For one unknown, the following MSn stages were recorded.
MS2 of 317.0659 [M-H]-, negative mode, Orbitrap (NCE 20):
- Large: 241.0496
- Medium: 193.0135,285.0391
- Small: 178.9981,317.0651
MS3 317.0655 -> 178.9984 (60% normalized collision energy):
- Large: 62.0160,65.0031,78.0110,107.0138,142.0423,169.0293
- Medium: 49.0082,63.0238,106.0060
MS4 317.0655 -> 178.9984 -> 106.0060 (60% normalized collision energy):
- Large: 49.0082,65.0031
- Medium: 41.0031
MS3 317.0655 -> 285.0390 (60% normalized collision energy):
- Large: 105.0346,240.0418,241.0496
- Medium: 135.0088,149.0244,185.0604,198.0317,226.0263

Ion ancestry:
C16H13O7- -(C8H10O2)-> C8H3O5- -(C2HO3)-> C6H2O2-
C16H13O7- -(CH4O)-> C15H9O6-
Which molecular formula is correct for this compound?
C16H14O7
Any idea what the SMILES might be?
COC(=O)c1cc(O)cc(O)c1C(=O)c1c(O)cc(C)cc1O
What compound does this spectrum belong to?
methyl 2-(2,6-dihydroxy-4-methylbenzoyl)-3,5-dihydroxybenzoate
